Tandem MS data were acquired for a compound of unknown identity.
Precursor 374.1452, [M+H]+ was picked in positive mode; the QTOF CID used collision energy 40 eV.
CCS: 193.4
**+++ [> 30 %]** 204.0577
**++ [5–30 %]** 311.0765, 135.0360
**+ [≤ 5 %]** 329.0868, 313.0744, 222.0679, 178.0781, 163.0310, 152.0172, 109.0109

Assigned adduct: [M+H]+. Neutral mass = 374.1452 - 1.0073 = 373.1379 Da.
Searched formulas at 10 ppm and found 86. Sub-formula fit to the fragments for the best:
C11H20N9O4P +0.9 ppm, 99%
C15H21F2N5O2S -1.3 ppm, 99%
C18H20FN5OS +1.8 ppm, 99%
Tie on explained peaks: C18H20FN5OS vs C11H20N9O4P. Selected C18H20FN5OS at +1.8 ppm, RDBE 11.
The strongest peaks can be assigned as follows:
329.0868 C16H14FN4OS+, loss of dimethylamine or ethylamine (C2H7N)
311.0765 C16H12FN4S+, loss of C2H9NO
204.0577 C10H7FN3O+, loss of C8H14N2S
Annotation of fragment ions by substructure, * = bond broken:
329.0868 *C(CNC(=O)c1nc(C)n(-c2ccc(F)cc2)n1)c1cccs1
204.0577 *C(=O)c1nc(C)n(-c2ccc(F)cc2)n1
Best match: N-[2-(dimethylamino)-2-(thiophen-2-yl)ethyl]-1-(4-fluorophenyl)-5-methyl-1H-1,2,4-triazole-3-carboxamide (C18H20FN5OS), SMILES Cc1nc(C(=O)NCC(c2cccs2)N(C)C)nn1-c1ccc(F)cc1
